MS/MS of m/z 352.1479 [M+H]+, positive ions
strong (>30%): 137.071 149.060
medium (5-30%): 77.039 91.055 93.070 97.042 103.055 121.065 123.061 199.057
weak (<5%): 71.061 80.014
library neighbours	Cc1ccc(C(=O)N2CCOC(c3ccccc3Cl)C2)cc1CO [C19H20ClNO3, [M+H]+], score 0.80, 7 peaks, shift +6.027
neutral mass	351.1394
candidate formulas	C17H19F2N3O3 (+3.3 ppm), C10H22N7O5P (-3.9 ppm), C11H22ClN7O4 (-4.4 ppm); 63 CHNOPSFCl formulas within 10 ppm
formula	C17H19F2N3O3
smiles	Cc1cc(C(=O)NCc2cc3n(n2)CCCO3)cc(C)c1OC(F)F
instrument	Bruker timsTOF Pro 2
collision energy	60 eV
